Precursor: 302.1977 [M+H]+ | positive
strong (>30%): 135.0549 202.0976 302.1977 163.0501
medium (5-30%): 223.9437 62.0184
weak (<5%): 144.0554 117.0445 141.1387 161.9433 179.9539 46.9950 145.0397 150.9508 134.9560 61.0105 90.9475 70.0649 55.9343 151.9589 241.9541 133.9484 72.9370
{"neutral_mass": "301.1903", "candidate_formulas": "C8H25ClFN9 (-0.4 ppm), C16H23N5O (+0.5 ppm), C16H31NS2 (+2.1 ppm), C11H23F4N5 (+4.9 ppm); 7 CHNOPSFCl formulas within 5 ppm", "formula": "C16H23N5O", "fragments": "202.0976 C11H12N3O+; 144.0554 C8H6N3+; 117.0445 C7H5N2+", "smiles": "CC(CNC(=O)c1ccc2cc[nH]c2n1)N1CCN(C)CC1", "instrument": "Orbitrap ID-X", "collision_energy": "stepped or merged NCE 20/30/60"}
